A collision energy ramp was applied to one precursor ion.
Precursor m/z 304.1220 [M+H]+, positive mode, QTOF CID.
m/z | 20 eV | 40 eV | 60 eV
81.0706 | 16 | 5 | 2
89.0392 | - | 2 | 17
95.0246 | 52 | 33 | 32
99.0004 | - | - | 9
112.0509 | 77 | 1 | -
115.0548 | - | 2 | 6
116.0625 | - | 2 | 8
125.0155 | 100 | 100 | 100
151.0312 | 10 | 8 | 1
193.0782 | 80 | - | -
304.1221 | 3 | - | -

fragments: 193.0782 C12H14Cl+, 151.0312 C9H8Cl+, 125.0155 C7H6Cl+, 112.0509 C4H6N3O+, 95.0246 C4H3N2O+, 89.0392 C7H5+, 81.0706 C6H9+
formula: C16H18ClN3O
smiles: O=C(NC(c1cccc(Cl)c1)C1CCCC1)c1cc[nH]n1
